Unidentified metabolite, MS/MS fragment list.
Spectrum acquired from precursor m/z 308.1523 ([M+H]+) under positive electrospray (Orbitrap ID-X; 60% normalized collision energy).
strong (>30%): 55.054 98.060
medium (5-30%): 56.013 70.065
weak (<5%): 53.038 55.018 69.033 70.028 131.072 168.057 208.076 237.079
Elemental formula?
C16H22ClN3O
Candidate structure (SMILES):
Cc1ccc(Cl)cc1N1CCN(C(=O)N2CCCC2)CC1
